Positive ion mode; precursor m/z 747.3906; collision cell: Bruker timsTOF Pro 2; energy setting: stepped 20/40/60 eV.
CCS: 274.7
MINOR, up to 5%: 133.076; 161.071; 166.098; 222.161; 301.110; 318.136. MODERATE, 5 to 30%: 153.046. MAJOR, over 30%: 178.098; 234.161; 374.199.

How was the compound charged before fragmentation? [2M+H]+. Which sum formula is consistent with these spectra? C19H24FN5O2. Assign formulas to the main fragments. 161.071 C9H9N2O+; 153.046 C7H6FN2O+. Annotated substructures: amide, lactam, pyridine, pyrazole, aryl fluoride. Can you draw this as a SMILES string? Cn1cc(C2C(CNC(=O)c3ncccc3F)CC(=O)N2C(C)(C)C)cn1.
